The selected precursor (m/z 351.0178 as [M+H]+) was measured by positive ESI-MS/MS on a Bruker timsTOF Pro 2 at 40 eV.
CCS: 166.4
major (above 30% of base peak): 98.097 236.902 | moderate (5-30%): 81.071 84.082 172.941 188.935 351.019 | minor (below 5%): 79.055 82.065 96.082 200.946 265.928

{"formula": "C12H16BrFN2O2S", "smiles": "O=S(=O)(NCC1CCCCN1)c1c(F)cccc1Br"}
